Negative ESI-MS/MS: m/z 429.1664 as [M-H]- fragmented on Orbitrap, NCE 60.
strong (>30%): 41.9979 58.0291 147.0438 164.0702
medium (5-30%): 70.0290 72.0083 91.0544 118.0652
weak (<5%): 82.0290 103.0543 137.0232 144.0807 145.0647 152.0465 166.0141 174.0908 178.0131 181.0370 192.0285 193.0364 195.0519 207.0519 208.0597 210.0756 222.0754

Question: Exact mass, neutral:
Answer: 430.1740
Question: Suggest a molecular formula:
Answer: C22H26N2O7
Question: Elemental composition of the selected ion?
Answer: C22H25N2O7-
Question: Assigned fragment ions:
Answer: 41.9979 CNO-
Question: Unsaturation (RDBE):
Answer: 11
Question: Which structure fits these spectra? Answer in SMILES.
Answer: COc1cc(C(=O)NCCC(=O)NC(Cc2ccccc2)C(=O)O)cc(OC)c1OC
